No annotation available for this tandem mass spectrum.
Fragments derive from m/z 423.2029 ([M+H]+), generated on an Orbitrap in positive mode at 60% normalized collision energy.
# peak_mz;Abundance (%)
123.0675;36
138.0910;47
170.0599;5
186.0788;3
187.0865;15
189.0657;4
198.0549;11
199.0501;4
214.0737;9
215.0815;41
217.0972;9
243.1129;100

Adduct [M+H]+ -> M = 423.2029 - 1.0073 = 422.1956 Da
Considering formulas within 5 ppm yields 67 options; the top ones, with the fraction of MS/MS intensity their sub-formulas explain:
C23H26N4O4 +0.5 ppm, 100%
C16H26N10O2S -1.1 ppm, 100%
C20H27FN4O5 -2.2 ppm, 100%
Tie-break: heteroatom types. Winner C23H26N4O4 (+0.5 ppm, RDBE 13); runner-up C16H26N10O2S needs more element kinds.
Product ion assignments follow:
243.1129 C14H15N2O2+, loss of C9H12N2O2
217.0972 C12H13N2O2+, loss of C11H14N2O2
215.0815 C12H11N2O2+, loss of C11H16N2O2
214.0737 C12H10N2O2+, loss of C11H17N2O2
198.0549 C12H8NO2+, loss of C11H19N3O2
187.0865 C11H11N2O+, loss of C12H16N2O3
138.0910 C8H12NO+, loss of C15H15N3O3
Here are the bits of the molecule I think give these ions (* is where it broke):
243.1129 *CCn1nc(-c2ccc(OCC)cc2)ccc1=O
217.0972 *n1nc(-c2ccc(OCC)cc2)ccc1=O
215.0815 *n1nc(-c2ccc(OCC)cc2)ccc1=O
214.0737 *n1nc(-c2ccc(OCC)cc2)ccc1=O
The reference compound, CCOc1ccc(-c2ccc(=O)n(CCNC(=O)Nc3cc(C)ccc3OC)n2)cc1, has the formula C23H26N4O4.
